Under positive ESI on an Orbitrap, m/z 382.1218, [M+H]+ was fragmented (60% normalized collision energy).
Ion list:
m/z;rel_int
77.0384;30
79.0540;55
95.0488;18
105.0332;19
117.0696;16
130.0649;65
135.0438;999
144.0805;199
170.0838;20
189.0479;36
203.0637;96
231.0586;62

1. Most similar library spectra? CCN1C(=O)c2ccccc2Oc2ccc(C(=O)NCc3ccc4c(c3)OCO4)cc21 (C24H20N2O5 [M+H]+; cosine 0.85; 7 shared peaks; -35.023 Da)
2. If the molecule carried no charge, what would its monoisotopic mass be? 381.1147
3. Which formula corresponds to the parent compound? C20H19N3O3S
4. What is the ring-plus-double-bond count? 13
5. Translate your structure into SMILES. Cc1ccccc1-n1ccnc1SCC(=O)NCc1ccc2c(c1)OCO2
